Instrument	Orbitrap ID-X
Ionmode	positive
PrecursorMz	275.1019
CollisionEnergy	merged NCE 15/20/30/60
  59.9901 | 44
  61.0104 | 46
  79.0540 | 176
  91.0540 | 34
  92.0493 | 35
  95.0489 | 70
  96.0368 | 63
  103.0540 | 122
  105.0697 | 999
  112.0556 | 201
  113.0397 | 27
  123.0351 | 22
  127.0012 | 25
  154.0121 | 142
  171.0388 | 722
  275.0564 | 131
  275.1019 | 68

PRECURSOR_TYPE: [M+H]+. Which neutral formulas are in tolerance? C15H15FN2S (+2.3 ppm), C6H16ClFN6O3 (-3.7 ppm), C14H17ClF2O (+3.7 ppm), C7H19FN4O2S2 (+4.7 ppm); 13 CHNOPSFCl formulas within 5 ppm. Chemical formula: C15H15FN2S. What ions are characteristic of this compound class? 91.0540 = benzyl/tropylium. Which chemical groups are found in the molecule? aniline nitrogen; benzene ring; aryl fluoride. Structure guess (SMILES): CC(NC(=S)Nc1ccc(F)cc1)c1ccccc1.
